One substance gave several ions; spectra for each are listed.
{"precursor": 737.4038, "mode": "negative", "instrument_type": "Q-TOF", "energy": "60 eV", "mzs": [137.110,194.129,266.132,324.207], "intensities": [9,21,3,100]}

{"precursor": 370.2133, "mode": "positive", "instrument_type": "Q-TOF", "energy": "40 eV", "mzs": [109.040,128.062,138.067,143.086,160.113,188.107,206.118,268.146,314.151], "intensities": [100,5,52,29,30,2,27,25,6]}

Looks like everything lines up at 369.2055 from 737.4038 as [2M-H]-; 369.2060 from 370.2133 as [M+H]+ neutral.
{"formula": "C21H27N3O3", "fragments": "from the [2M-H]- precursor, 324.207 C20H26N3O-; 266.132 C16H16N3O-; 194.129 C10H16N3O-; 137.110 C8H13N2-", "smiles": "Cc1cc(C(=O)N2CCC(C(=O)O)(c3ccccc3)CC2)nn1C(C)(C)C"}
